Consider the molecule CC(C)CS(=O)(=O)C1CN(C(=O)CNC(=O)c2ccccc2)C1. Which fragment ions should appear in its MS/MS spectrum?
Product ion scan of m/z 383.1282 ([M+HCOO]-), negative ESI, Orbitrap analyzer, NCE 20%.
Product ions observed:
Big peaks [> 30 %] at m/z 44.9980,121.0330 [C4H9O2S-],337.1241 [C16H21N2O4S-].
Mid-size peaks [5–30 %] at m/z 160.0406 [C9H6NO2-],176.0753 [C7H14NO2S-],189.0674 [C10H9N2O2-].
Small peaks [≤ 5 %] at m/z 63.9624 [O2S-].
